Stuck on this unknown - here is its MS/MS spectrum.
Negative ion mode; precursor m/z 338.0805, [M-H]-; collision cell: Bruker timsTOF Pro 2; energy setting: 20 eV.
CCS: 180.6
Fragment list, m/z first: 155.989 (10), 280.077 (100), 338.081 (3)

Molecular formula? C14H17N3O5S. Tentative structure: CCN(c1cnn(C)c1)S(=O)(=O)c1ccc(OCC(=O)O)cc1. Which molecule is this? 2-{4-[ethyl(1-methyl-1H-pyrazol-4-yl)sulfamoyl]phenoxy}acetic acid.
